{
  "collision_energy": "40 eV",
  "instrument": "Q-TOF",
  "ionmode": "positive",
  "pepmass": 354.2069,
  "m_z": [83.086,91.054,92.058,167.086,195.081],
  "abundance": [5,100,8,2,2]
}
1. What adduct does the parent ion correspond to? [M+H]+
2. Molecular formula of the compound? C22H27NO3
3. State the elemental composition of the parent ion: C22H28NO3+
4. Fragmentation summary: 91.054 C7H7+; 83.086 C6H11+
5. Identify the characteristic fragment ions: 91.054 = benzyl/tropylium
6. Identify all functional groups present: amide, methoxy, benzene ring
7. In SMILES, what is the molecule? COc1cc(CNC(=O)C2CCCCC2)ccc1OCc1ccccc1
